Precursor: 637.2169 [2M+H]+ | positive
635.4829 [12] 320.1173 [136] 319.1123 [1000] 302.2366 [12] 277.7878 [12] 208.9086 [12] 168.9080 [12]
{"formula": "C16H18N2O3S", "rdbe": "9", "instrument": "Bruker timsTOF Pro 2", "collision_energy": "20 eV", "ccs": "240.7"}
